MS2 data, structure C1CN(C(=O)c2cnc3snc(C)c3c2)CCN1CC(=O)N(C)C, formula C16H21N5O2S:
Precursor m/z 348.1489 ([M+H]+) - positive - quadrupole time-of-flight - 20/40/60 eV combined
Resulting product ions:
107.9904 (4.6)
122.0063 (2.4)
149.0173 (32.4)
177.0126 (100.0)
220.0546 (8.2)
246.0699 (4.3)
275.0974 (79.9)
348.1491 (44.5)
Ion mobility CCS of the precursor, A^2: 193.1
